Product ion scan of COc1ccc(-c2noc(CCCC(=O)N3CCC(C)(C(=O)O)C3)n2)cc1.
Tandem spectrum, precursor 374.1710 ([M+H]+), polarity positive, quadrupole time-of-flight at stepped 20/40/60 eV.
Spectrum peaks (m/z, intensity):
│ mz │ abundance │ ion │
│ 226.108 │ 100 │  │
│ 198.113 │ 92 │ C10H16NO3+ │
│ 374.171 │ 12 │ C19H24N3O5+ │
│ 84.082 │ 12 │ C5H10N+ │
│ 128.071 │ 6 │ C6H10NO2+ │
│ 112.077 │ 3 │ C6H10NO+ │
│ 245.094 │ 3 │ C13H13N2O3+ │
│ 130.087 │ 3 │ C6H12NO2+ │
Ion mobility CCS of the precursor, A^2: 191.5
